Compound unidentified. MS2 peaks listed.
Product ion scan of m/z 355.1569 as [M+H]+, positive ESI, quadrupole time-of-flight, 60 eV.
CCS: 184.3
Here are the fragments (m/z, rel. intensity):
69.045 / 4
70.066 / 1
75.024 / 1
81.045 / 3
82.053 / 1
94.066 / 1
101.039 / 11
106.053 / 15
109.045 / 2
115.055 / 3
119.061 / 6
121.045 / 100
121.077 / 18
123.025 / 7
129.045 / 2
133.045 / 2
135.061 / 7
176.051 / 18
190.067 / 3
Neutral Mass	354.1492
Precursor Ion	C19H20FN4O2+
Fragments	190.067 C11H9FNO+, 176.051 C10H7FNO+, 121.077 C7H9N2+, 119.061 C7H7N2+, 106.053 C6H6N2+, 69.045 C3H5N2+
Diagnostic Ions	109.045 = fluorobenzyl
Formula	C19H19FN4O2
Rdbe	12
Groups	amide, benzene ring, pyrrolidine, imidazole, aryl fluoride
Smiles	C1CCN(C(=O)CCc2ncc(-c3ccccc3F)o2)C1c1ncc[nH]1
